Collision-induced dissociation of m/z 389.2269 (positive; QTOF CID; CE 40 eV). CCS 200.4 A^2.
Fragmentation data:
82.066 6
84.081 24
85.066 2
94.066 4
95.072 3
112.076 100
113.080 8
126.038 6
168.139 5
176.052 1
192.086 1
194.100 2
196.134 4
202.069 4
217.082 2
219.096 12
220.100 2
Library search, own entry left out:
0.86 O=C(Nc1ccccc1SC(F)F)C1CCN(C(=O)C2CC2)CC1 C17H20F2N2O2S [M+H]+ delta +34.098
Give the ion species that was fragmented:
[M+H]+
Best-fit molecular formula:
C22H32N2O2S
What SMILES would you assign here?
CC(C)(C)C(=O)N1CCC(C(=O)Nc2ccccc2SC2CCCC2)CC1
